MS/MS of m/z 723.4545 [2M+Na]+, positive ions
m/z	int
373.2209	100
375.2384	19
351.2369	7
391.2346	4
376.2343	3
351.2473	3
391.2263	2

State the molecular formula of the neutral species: C18H30N4O3. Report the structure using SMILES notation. n1(C)ncc(C(C)NC(=O)N(CC2CCCO2)CC2CCCO2)c1C. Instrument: Bruker timsTOF Pro 2. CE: 20 eV. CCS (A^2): 265.8.
